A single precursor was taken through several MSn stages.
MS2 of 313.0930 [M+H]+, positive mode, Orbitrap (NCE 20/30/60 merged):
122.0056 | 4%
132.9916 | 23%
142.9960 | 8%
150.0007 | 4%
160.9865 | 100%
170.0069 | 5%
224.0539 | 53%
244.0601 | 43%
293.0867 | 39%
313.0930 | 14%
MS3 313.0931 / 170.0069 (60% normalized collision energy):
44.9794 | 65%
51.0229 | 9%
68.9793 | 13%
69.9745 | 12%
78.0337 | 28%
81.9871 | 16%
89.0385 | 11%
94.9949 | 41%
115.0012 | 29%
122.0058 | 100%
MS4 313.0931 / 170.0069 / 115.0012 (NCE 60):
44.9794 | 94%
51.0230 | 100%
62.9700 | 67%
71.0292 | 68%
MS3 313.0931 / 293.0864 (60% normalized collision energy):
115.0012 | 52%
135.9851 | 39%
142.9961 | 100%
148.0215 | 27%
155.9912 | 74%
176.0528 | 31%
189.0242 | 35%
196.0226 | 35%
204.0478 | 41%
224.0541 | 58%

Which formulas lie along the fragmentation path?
C13H15F2N4OS+, minus C6H10FN3 gives C7H5FNOS+, minus C2HNO gives C5H4FS+
C13H15F2N4OS+, minus FH gives C13H14FN4OS+
Q: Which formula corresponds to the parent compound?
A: C13H14F2N4OS
Q: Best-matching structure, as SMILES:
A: O=C(c1ccsc1C(F)F)N1CCCC(n2cncn2)C1
